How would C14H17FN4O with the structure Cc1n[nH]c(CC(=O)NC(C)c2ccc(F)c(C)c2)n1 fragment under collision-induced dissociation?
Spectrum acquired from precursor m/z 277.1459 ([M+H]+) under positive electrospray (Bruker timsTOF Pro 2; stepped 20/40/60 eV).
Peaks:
strong (>30%): 137.077 115.055
medium (5-30%): 141.078 124.051 91.055 117.071 96.056 109.046
weak (<5%): 135.062 122.054 131.060
